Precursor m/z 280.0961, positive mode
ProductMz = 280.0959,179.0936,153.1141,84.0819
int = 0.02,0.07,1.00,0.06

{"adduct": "[M+H]+", "neutral_mass": "279.0887", "candidate_formulas": "C5H13F4N7S (-0.4 ppm), C12H14ClN5O (+0.5 ppm), C12H16F3NOS (-5.9 ppm), C9H14FN3O6 (+7.7 ppm); 30 CHNOPSFCl formulas within 10 ppm", "formula": "C12H14ClN5O", "precursor_ion": "C12H15ClN5O+", "fragments": "179.0936 C8H11N4O+, 153.1141 C7H13N4+, 84.0819 C5H10N+", "diagnostic_ions": "84.0819 = tetrahydropyridinium (piperidine type)", "smiles": "O=C(c1cc(Cl)c[nH]1)N1CCCCC1c1nc[nH]n1", "name": "1-(4-chloro-1H-pyrrole-2-carbonyl)-2-(1H-1,2,4-triazol-3-yl)piperidine", "instrument": "Bruker timsTOF Pro 2", "collision_energy": "20 eV", "ccs": "161.4"}
